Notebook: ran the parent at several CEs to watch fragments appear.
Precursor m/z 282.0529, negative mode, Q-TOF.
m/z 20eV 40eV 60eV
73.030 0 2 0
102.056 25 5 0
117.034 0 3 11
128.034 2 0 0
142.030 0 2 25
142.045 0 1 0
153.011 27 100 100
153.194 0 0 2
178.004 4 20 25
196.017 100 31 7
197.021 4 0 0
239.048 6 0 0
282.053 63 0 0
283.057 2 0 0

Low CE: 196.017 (C9H7ClNO2-) most intense. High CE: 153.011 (C8H6ClO-) most intense.
- Precursor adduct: [M-H]-
- Annotate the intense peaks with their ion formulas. 196.017 C9H7ClNO2-; 153.011 C8H6ClO-; 142.030 C9H4NO-; 117.034 C8H5O-; 102.056 C4H8NO2-
- Neutral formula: C13H14ClNO4
- Structural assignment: CC(CNC(=O)C1Cc2cc(Cl)ccc2O1)C(=O)O
